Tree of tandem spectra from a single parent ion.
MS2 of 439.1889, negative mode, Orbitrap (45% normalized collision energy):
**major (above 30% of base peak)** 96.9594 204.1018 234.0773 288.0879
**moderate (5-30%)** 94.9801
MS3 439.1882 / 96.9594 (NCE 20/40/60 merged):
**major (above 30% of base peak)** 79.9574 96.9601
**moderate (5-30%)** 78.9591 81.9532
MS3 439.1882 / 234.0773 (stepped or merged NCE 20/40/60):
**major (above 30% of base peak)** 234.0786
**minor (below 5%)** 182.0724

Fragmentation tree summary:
C25H23N6O2-, minus C12H15NO2 gives C13H8N5-
Q: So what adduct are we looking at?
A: [M-H]-
Q: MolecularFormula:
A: C25H24N6O2
Q: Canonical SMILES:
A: CCOc1cccc(CNC(=O)CCc2nnc3c4cc(-c5ccccc5)nn4ccn23)c1
